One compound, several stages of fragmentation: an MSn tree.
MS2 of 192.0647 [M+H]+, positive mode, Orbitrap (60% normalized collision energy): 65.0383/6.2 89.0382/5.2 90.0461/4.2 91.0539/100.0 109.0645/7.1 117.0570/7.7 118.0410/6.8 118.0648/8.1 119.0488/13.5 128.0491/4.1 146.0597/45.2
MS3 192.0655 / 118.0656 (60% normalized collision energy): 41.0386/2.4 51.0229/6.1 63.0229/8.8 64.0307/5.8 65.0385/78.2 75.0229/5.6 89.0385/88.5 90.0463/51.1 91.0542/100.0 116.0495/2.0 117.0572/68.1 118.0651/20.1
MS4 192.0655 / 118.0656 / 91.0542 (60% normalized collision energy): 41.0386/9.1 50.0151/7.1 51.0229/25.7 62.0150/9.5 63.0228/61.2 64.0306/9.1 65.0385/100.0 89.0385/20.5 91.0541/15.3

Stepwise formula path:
C10H10NO3+, minus C2H2O3 gives C8H8N+, minus CHN gives C7H7+
Formula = C10H9NO3
Smiles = c1cccc2c1CN(CC(=O)O)C2=O
